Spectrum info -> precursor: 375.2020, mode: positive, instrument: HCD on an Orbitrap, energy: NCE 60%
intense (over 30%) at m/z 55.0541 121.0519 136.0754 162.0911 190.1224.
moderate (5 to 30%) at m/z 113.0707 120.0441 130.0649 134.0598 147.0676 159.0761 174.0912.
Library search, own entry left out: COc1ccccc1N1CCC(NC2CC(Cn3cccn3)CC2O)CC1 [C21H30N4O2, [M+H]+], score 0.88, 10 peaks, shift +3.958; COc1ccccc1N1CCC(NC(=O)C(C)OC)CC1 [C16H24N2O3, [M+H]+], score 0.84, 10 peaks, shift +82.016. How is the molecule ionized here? [M+H]+. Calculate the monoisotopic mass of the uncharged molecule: 374.1954. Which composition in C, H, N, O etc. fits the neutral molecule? C19H26N4O4. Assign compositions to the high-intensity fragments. 190.1224 C12H16NO+; 174.0912 C11H12NO+; 162.0911 C10H12NO+; 136.0754 C8H10NO+; 134.0598 C8H8NO+; 120.0441 C7H6NO+; 113.0707 C5H9N2O+; 55.0541 C4H7+. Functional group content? amide; imide; methoxy; aniline nitrogen; urea; benzene ring; piperidine. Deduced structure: COc1ccccc1N1CCC(NC(=O)CN2C(=O)NC(C)(C)C2=O)CC1.
